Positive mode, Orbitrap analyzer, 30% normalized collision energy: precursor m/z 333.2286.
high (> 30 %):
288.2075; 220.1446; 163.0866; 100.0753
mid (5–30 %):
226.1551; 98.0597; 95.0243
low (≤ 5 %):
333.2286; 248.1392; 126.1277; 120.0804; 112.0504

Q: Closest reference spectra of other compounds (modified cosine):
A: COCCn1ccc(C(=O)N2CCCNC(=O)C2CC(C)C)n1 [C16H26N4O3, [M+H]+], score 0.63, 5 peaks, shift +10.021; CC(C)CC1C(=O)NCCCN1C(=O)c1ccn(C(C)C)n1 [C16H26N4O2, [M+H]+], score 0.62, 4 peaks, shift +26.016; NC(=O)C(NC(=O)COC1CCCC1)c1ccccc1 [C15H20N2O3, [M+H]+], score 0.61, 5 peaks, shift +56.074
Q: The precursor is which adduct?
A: [M+H]+
Q: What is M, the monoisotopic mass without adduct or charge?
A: 332.2212
Q: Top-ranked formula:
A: C18H28N4O2
Q: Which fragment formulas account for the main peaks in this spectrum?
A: 288.2075 C17H26N3O+; 220.1446 C12H18N3O+; 163.0866 C9H11N2O+; 100.0753 C5H10NO+; 98.0597 C5H8NO+
Q: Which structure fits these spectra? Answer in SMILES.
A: CC1(C)CCC(NC(=O)c2ccnn2C2CCCC2)(C(N)=O)CC1
